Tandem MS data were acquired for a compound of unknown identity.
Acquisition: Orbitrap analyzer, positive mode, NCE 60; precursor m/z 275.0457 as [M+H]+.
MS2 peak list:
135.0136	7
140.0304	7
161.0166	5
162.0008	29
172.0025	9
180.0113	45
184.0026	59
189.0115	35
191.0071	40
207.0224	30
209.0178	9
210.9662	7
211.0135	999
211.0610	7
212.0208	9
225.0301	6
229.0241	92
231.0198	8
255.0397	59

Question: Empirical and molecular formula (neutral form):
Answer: C11H9F3N2OS
Question: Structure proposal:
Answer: OC1CN(c2nc3c(C(F)(F)F)cccc3s2)C1
